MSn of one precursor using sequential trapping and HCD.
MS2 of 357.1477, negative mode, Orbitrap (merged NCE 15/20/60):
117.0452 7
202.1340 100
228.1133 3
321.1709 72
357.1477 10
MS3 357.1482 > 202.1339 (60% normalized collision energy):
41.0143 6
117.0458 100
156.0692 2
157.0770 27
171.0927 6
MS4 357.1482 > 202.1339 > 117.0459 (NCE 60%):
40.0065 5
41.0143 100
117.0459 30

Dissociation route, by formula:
C19H22ClN4O- -(C7H6ClNO)-> C12H16N3- -(C5H11N)-> C7H5N2-
Question: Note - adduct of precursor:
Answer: [M+Cl]-
Question: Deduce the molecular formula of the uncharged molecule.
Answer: C19H22N4O
Question: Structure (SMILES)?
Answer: CCC(C)C(NC(=O)Nc1ccccc1)c1nc2ccccc2[nH]1
